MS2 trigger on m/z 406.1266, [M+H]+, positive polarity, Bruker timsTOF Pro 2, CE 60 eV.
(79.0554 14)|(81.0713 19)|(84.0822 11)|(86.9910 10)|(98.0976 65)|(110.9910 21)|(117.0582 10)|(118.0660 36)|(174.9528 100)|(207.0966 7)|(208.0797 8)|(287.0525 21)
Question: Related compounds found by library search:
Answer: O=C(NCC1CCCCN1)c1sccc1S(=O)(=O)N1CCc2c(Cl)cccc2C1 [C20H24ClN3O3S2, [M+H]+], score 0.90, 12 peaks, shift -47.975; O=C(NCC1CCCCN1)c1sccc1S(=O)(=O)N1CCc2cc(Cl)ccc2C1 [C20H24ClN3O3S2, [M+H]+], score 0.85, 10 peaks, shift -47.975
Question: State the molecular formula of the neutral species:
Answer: C19H23N3O3S2
Question: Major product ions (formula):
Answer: 174.9528 C5H3O3S2+; 118.0660 C8H8N+; 98.0976 C6H12N+
Question: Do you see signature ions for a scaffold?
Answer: 84.0822 = tetrahydropyridinium (piperidine type)
Question: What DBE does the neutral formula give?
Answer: 10
Question: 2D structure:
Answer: O=C(NCC1CCCCN1)c1sccc1S(=O)(=O)N1Cc2ccccc2C1
Question: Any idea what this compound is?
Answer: 3-(2,3-dihydro-1H-isoindole-2-sulfonyl)-N-{[(2R)-piperidin-2-yl]methyl}thiophene-2-carboxamide
